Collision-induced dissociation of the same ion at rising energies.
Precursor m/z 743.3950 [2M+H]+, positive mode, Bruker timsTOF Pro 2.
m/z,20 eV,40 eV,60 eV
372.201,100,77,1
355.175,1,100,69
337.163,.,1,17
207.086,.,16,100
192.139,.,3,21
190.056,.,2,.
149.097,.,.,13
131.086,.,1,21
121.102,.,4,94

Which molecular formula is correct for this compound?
C17H24F3N5O
Resolved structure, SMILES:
NC1C2CCCC1CC(C(=O)NCCNc1nccc(C(F)(F)F)n1)C2
